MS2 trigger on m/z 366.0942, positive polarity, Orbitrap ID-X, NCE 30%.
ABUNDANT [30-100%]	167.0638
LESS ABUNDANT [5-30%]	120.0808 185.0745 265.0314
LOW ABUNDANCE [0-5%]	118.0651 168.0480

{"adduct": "[M+H]+", "formula": "C16H19N3O3S2", "fragments": "185.0745 C8H13N2OS+, 167.0638 C8H11N2S+, 120.0808 C8H10N+", "smiles": "CCCc1nc(C)c(C(=O)NS(=O)(=O)N2CCc3ccccc32)s1"}
